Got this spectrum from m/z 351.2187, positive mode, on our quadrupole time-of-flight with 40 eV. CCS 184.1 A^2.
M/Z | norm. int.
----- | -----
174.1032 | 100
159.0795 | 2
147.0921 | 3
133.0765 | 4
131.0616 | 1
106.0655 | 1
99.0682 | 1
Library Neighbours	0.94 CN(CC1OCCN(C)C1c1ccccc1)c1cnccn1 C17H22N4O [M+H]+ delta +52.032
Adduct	[M+H]+
Neutral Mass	350.2107
Candidate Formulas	C18H35FOS2 (+0.3 ppm), C21H26N4O (+2.2 ppm), C11H27FN10S (-3.0 ppm), C14H23FN10 (+6.6 ppm), C21H31FOS (+9.9 ppm); 27 CHNOPSFCl formulas within 10 ppm
Formula	C21H26N4O
Smiles	Cc1cc(C)c(C#N)c(N(C)CC2OCCN(C)C2c2ccccc2)n1
